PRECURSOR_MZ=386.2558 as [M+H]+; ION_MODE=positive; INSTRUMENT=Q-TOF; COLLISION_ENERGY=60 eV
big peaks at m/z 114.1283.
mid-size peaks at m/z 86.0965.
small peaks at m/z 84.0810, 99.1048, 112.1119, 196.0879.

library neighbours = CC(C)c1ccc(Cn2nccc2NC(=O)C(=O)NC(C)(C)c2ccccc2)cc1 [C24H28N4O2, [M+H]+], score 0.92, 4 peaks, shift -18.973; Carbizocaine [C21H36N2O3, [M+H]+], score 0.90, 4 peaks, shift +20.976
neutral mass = 385.2478
candidate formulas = C21H31N5O2 (+1.9 ppm), C21H39NOS2 (+3.2 ppm), C16H37FN3O4P (-5.3 ppm), C16H31F4N5O (+5.3 ppm), C19H30F3N5 (+8.3 ppm); 31 CHNOPSFCl formulas within 10 ppm
formula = C21H31N5O2
fragments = 114.1283 C7H16N+; 86.0965 C5H12N+
name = 2-(diethylamino)-1-{4-methoxy-2-[4-(pyridin-3-yl)-1H-imidazol-2-yl]pyrrolidin-1-yl}butan-1-one
smiles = CCC(C(=O)N1CC(OC)CC1c1nc(-c2cccnc2)c[nH]1)N(CC)CC
